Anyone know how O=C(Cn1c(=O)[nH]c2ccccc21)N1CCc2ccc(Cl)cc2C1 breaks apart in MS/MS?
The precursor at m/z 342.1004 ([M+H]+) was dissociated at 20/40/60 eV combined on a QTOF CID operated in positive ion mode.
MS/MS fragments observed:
BIG PEAKS: 119.061, 147.056, 168.058, 213.125
MID-SIZE PEAKS: 72.044, 92.049, 96.081, 175.051, 195.113
SMALL PEAKS: 82.065, 91.054, 159.056, 342.099
